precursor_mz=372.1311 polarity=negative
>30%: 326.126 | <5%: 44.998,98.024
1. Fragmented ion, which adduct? [M+HCOO]-
2. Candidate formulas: C12H22FNO8 (-0.1 ppm), C16H17N5O3 (-0.7 ppm), C11H18ClN9O (+1.9 ppm), C13H26FNO3S2 (-2.8 ppm); 21 CHNOPSFCl formulas within 5 ppm
3. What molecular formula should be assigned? C16H17N5O3
4. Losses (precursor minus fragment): CH2O2 (formic acid from the adduct) to 326.126
5. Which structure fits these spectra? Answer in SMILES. Cn1nc(-c2cccnc2)cc1CNC(=O)CN1C(=O)CCC1=O
6. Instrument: Orbitrap ID-X
7. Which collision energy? 20% (normalized)
